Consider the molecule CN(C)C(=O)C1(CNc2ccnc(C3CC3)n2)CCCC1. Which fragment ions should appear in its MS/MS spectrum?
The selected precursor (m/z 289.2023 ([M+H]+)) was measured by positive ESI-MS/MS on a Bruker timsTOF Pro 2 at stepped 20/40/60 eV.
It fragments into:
[72.0449(0.05); 79.0547(0.04); 81.0452(0.04); 81.0704(0.05); 119.0607(0.14); 133.0641(0.03); 136.0872(0.21); 148.0872(1.00); 154.1231(0.07); 216.1496(0.38); 244.1446(0.77); 289.2024(0.83)]
CCS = 173.4
